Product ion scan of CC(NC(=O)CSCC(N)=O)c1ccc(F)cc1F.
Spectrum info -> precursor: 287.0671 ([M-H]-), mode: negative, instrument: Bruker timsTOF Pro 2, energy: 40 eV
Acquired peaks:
- mid-size peaks: 70.9834 [C2HNS-],93.0141 [C6H2F-],96.0088,111.0257,127.0024,152.0528,178.0689,181.0134,208.0235 [C10H7FNOS-]
- big peaks: 87.9863 [C2H2NOS-],95.0255,113.0207 [C6H3F2-],137.0414,162.0358 [C9H5FNO-],175.0438,190.0670
